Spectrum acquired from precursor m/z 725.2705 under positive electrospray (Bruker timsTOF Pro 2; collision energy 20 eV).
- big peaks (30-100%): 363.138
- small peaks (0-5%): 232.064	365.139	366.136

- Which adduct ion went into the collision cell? [2M+H]+
- State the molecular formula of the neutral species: C18H22N2O4S
- Output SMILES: COc1ccc(S(=O)(=O)N(C)CC(=O)Nc2c(C)cccc2C)cc1
